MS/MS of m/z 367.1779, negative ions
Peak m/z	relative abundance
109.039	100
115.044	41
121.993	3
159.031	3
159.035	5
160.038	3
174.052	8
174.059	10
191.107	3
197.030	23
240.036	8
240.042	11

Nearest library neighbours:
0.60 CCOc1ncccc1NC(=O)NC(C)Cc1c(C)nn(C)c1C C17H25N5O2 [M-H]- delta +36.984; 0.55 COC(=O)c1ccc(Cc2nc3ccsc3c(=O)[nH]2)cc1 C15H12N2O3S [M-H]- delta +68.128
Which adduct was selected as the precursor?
[M-H]-
Neutral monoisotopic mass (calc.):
368.1848
Predicted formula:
C20H24N4O3
Annotate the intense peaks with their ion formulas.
174.059 C10H8NO2-, 159.035 C9H5NO2-, 115.044 C8H5N-
What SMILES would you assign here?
CC(=O)Nc1ccc(CC(=O)N2CCCC(c3noc(C4CC4)n3)C2)cc1
Which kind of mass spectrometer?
Bruker timsTOF Pro 2
Energy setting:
60 eV
Collision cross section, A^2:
186.2
